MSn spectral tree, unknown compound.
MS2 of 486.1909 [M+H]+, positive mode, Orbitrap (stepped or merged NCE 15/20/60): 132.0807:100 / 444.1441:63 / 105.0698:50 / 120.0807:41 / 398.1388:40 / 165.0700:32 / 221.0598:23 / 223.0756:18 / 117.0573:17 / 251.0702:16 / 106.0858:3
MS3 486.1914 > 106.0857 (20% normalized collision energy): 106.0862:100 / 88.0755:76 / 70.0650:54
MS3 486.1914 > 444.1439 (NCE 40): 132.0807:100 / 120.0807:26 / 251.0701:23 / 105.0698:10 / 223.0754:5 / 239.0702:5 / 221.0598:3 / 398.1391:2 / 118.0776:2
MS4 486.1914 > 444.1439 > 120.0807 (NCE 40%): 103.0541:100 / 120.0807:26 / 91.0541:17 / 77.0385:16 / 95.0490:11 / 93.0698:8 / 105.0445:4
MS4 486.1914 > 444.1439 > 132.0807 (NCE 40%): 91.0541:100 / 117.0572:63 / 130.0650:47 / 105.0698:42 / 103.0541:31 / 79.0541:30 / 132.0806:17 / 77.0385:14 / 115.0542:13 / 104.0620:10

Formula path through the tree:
C29H28NO6+ -(C3H6)-> C26H22NO6+ -(C18H12O6)-> C8H10N+
C29H28NO6+ -(C3H6)-> C26H22NO6+ -(C17H12O6)-> C9H10N+
Formula	C29H27NO6
Smiles	CC(C)OC(=O)C(Cc1ccccc1)NC(=O)COc1ccc2c(-c3ccccc3)cc(=O)oc2c1
Name	EiM07-30168
